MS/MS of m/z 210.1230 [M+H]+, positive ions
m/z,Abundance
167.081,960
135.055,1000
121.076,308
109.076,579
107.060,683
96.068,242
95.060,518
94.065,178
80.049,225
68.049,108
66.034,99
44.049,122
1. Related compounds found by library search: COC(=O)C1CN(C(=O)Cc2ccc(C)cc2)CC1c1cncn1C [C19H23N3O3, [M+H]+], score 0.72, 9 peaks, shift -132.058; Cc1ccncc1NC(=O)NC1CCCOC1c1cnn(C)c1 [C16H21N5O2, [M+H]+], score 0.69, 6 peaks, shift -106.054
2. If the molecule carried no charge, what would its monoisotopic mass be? 209.1164
3. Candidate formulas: C5H16ClN7 (+0.7 ppm), C10H15N3O2 (-3.4 ppm)
4. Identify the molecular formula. C10H15N3O2
5. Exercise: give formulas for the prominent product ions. 167.081 C8H11N2O2+, 135.055 C7H7N2O+, 107.060 C6H7N2+
6. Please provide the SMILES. COC(=O)C1CNCC1c1cncn1C
7. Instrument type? Orbitrap ID-X
8. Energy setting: NCE 60
